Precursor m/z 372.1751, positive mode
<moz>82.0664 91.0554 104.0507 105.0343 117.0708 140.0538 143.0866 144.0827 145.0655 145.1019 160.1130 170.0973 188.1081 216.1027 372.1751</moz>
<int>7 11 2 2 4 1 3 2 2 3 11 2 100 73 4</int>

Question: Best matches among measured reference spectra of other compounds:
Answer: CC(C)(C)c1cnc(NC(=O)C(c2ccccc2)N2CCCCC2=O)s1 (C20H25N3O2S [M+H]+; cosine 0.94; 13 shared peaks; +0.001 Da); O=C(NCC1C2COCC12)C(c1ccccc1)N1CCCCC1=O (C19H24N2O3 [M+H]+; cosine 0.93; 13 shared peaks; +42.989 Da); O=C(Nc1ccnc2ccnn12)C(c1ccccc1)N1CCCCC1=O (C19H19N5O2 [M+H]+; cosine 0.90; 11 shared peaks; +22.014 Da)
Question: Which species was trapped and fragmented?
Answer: [M+H]+
Question: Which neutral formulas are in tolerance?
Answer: C25H22FNO (-1.9 ppm), C14H24F3N3O5 (+2.7 ppm), C20H25N3O2S (+2.9 ppm); 69 CHNOPSFCl formulas within 10 ppm
Question: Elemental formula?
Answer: C20H25N3O2S
Question: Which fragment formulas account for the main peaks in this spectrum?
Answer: 216.1027 C13H14NO2+; 188.1081 C12H14NO+; 160.1130 C11H14N+; 91.0554 C7H7+; 82.0664 C5H8N+
Question: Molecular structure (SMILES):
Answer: CCC(NC(=O)C(c1ccccc1)N1CCCCC1=O)c1nc(C)cs1
Question: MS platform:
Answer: Bruker timsTOF Pro 2
Question: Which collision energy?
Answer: stepped 20/40/60 eV
Question: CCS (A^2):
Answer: 185.8
